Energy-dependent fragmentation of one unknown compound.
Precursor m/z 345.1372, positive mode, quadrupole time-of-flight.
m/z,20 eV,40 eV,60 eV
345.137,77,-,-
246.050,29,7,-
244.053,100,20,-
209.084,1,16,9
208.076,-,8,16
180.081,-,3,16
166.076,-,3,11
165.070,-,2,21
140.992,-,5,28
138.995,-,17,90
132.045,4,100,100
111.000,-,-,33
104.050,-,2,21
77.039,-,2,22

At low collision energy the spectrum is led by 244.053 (C14H11ClNO+); at high energy, 132.045 (C8H6NO+) takes over.
Question: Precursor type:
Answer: [M+H]+
Question: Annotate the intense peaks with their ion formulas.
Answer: 244.053 C14H11ClNO+, 208.076 C14H10NO+, 180.081 C13H10N+, 138.995 C7H4ClO+, 132.045 C8H6NO+, 111.000 C6H4Cl+, 104.050 C7H6N+, 77.039 C6H5+
Question: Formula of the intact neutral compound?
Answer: C19H21ClN2O2
Question: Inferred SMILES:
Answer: O=C(Nc1cccc(CNC2CCCOC2)c1)c1ccccc1Cl
